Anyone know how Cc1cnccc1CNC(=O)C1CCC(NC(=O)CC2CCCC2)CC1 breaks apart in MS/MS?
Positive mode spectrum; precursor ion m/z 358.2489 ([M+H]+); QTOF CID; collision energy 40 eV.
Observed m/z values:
mz,intensity,formula
83.086,208,C6H11+
106.066,609,C7H8N+
123.093,541,C7H11N2+
126.092,999,C7H12NO+
149.072,128,C8H9N2O+
230.165,74,C14H20N3+
231.150,961,C14H19N2O+
248.177,405,C14H22N3O+
Ion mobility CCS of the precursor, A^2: 191.4
